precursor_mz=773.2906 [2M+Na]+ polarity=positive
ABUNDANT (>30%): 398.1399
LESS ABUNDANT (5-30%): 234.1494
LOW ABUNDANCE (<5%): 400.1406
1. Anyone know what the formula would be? C20H25NO4S
2. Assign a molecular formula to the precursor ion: C40H50N2NaO8S2+
3. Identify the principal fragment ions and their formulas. 398.1399 C20H25NNaO4S+; 234.1494 C14H20NO2+
4. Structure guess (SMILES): CC1CCC(N(C)C(=O)c2occc2CS(=O)(=O)c2ccccc2)CC1
5. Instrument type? Bruker timsTOF Pro 2
6. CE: 60 eV
7. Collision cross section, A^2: 277.3
